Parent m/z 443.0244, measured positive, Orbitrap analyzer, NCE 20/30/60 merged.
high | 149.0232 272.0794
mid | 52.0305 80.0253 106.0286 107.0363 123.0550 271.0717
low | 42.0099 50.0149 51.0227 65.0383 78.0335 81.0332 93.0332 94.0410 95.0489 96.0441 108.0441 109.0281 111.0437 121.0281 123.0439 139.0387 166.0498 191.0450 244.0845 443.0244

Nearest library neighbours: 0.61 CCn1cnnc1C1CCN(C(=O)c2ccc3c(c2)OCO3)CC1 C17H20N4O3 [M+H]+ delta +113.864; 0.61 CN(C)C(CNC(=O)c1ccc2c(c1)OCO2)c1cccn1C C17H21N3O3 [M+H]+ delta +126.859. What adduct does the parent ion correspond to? [M+H]+. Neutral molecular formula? C20H15BrN2O5. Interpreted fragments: 272.0794 C14H12N2O4+; 271.0717 C14H11N2O4+; 149.0232 C8H5O3+; 123.0550 C6H7N2O+; 107.0363 C6H5NO+; 106.0286 C6H4NO+; 80.0253 C5H4O+; 52.0305 C4H4+. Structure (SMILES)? c12cc(C(=O)NN=Cc3ccc(COc4ccc(Br)cc4)o3)ccc1OCO2.
